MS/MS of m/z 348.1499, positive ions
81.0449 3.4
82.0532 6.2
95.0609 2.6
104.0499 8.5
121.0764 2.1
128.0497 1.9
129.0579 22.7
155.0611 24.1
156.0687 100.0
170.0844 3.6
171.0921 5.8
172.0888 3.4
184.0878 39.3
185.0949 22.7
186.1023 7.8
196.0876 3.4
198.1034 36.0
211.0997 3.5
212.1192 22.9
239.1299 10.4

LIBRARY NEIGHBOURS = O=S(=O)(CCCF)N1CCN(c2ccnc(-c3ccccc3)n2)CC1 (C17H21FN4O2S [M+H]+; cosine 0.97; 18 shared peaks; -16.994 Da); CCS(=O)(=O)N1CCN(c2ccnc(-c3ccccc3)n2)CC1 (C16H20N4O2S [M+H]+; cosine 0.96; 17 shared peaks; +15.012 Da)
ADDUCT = [M+H]+
CANDIDATE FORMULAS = C14H15F2N9 (+2.2 ppm), C16H21N5O2S (+3.0 ppm), C13H19F2N5O4 (+6.1 ppm), C10H21ClF3N7O (-6.3 ppm), C8H20ClF2N9O2 (+8.6 ppm); 64 CHNOPSFCl formulas within 10 ppm
FORMULA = C16H21N5O2S
RDBE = 9
SMILES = CN(C)S(=O)(=O)N1CCN(c2ccnc(-c3ccccc3)n2)CC1
INSTRUMENT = Bruker timsTOF Pro 2
COLLISION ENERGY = 60 eV
CCS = 181.1
